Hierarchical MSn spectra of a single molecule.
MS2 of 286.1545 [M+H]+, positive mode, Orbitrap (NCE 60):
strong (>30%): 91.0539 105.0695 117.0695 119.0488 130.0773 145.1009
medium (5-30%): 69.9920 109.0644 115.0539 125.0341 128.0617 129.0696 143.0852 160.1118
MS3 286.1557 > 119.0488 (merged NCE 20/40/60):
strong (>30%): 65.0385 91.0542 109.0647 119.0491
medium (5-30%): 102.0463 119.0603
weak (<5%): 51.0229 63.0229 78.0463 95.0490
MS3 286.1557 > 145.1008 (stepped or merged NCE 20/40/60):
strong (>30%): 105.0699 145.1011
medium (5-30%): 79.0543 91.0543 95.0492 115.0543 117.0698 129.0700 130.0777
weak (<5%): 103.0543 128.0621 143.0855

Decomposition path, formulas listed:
C16H20N3O2+ -(C5H7N3O2)-> C11H13+
- Composition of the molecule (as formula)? C16H19N3O2
- Tentative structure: Cc1cc(NC(=O)N2CCC(c3ccccc3C)C2)no1
